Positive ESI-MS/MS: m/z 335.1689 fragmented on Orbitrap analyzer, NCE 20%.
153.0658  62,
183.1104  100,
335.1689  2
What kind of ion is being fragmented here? [M+H]+. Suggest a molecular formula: C14H21F3N4O2. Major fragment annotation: 183.1104 C7H14F3N2+, 153.0658 C7H9N2O2+. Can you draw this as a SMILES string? CC(C)c1cc(NC(=O)N2CCN(CC(F)(F)F)C(C)C2)no1.
